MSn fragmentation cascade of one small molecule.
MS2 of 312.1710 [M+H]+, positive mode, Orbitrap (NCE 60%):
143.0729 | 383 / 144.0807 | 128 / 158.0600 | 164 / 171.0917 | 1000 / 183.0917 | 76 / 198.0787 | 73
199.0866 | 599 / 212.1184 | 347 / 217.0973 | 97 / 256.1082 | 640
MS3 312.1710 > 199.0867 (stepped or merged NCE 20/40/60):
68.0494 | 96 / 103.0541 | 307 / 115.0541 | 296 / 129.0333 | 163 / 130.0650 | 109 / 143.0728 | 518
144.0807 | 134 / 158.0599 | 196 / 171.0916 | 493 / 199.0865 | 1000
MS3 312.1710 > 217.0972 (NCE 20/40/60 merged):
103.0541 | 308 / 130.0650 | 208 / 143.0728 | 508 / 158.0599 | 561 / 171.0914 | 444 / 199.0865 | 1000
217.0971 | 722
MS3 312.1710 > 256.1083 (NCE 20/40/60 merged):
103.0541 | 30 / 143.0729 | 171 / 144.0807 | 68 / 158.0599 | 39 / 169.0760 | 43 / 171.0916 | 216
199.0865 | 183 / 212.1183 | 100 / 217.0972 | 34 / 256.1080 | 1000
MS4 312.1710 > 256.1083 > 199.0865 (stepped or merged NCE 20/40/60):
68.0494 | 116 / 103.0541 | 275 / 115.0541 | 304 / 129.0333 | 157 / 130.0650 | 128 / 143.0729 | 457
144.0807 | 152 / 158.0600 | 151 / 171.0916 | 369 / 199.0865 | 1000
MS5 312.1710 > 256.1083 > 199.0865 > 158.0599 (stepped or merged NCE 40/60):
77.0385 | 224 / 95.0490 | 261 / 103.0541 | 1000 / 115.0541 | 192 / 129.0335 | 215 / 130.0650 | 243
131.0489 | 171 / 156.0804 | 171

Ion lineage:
C18H22N3O2+ -(C6H9N)-> C12H13N2O2+
C18H22N3O2+ -(C4H8)-> C14H14N3O2+ -(C2H3NO)-> C12H11N2O+ -(C2H3N)-> C10H8NO+
1. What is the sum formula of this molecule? C18H21N3O2
2. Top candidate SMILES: CC(C)(C)n1cc2c(c1-c1ccccc1)c(=O)n(C)c(=O)n2C
